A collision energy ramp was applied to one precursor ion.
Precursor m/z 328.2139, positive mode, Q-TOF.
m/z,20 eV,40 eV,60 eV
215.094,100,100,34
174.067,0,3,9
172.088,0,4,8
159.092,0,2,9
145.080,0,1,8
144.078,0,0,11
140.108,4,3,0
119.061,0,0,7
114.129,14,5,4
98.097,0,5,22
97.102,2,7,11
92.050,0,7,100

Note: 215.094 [C11H11N4O+] is the top peak at low CE, replaced by 92.050 [C6H6N+] once the energy is high.
Adduct: [M+H]+
Fragments: 215.094 C11H11N4O+, 114.129 C7H16N+, 98.097 C6H12N+, 97.102 C7H13+, 92.050 C6H6N+
Formula: C18H25N5O
Smiles: Cc1ccnc(-n2nc(C)cc2NC(=O)N2CC(C)CC2(C)C)c1
